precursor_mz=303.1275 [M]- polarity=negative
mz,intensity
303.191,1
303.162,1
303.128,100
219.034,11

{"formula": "C17H18FNO3", "smiles": "O=C(CC1CCCC1)OCc1cc(-c2ccc(F)cc2)on1", "instrument": "Orbitrap ID-X", "collision_energy": "20% (normalized)"}
